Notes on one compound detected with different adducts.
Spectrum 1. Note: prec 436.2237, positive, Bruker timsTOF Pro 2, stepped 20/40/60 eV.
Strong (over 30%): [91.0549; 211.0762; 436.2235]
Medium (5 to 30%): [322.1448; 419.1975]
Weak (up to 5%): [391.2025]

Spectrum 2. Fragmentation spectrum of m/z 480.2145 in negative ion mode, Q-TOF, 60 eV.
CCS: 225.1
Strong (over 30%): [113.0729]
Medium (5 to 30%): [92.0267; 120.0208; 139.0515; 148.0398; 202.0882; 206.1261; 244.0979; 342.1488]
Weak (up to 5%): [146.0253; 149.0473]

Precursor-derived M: 435.2164 from 436.2237 as [M+H]+; 435.2163 from 480.2145 as [M+HCOO]-.
From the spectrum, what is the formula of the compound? C25H29N3O4
What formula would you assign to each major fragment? from the [M+H]+ precursor, 419.1975 C25H27N2O4+; 322.1448 C20H20NO3+; 211.0762 C14H11O2+; 91.0549 C7H7+
Assigned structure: c1ccccc1COc1ccc(C(=O)N2CCC(C(=O)N3CCCC3C(N)=O)CC2)cc1
